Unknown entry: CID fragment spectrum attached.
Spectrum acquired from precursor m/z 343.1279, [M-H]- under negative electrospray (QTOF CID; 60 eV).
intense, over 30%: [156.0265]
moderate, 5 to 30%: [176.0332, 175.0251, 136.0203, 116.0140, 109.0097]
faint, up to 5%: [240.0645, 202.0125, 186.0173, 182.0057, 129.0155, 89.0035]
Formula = C16H19F3N2O3
Smiles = CCC(=O)N1CCCC(C(=O)Nc2cc(C(F)(F)F)ccc2O)C1
